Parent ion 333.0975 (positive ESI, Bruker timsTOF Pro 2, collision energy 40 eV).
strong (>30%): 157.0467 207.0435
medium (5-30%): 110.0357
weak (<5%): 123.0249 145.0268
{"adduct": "[M+H]+", "formula": "C13H12F4N4O2", "name": "3-(1H-pyrazol-3-yl)-1-[(1R)-2,2,2-trifluoro-1-(3-fluoro-4-methoxyphenyl)ethyl]urea", "smiles": "COc1ccc(C(NC(=O)Nc2cc[nH]n2)C(F)(F)F)cc1F"}
